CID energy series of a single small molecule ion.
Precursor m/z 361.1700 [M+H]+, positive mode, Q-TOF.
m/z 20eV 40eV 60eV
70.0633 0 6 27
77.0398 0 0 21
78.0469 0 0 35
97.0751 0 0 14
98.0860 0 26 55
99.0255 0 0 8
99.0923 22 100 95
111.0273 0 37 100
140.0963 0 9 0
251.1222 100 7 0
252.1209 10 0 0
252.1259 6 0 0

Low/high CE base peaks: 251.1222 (C13H19N2OS+) / 111.0273 (C6H7S+).
formula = C18H24N4O2S
smiles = Cc1ccc(CCC(=O)N2CCN(C)C(c3nc(C4CC4)no3)C2)s1
